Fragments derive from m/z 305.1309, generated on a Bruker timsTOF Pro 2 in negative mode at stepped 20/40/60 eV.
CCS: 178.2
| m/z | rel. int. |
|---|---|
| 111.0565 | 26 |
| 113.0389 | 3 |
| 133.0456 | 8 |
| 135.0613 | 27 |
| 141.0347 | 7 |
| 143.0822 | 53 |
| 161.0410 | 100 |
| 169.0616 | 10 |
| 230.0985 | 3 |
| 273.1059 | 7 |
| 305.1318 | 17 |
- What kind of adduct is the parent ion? [M-H]-
- Precursor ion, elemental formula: C16H18FN2O3-
- Annotate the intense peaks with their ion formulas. 273.1059 C15H14FN2O2-, 169.0616 C7H9N2O3-, 161.0410 C10H6FO-, 143.0822 C6H11N2O2-, 141.0347 C10H5O-, 135.0613 C9H8F-, 133.0456 C9H6F-, 111.0565 C5H7N2O-
- What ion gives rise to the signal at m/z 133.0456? C9H6F-
- Suggest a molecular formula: C16H19FN2O3
- What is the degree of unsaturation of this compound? 8
- Contained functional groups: amide; methoxy; benzene ring; pyrrolidine; aryl fluoride
- Tentative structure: COC1CC(C(N)=O)N(C(=O)CC=Cc2ccc(F)cc2)C1
- Record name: (2S,4S)-1-[4-(4-fluorophenyl)but-3-enoyl]-4-methoxypyrrolidine-2-carboxamide
